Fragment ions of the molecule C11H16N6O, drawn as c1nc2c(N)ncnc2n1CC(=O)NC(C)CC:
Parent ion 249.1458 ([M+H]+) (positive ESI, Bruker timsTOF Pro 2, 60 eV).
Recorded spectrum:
LARGE, 30-100%: [119.036, 136.062, 148.062]
MEDIUM, 5-30%: [92.025, 94.041, 104.025, 109.052, 121.052, 131.036]
SMALL, 0-5%: [67.030, 77.014]
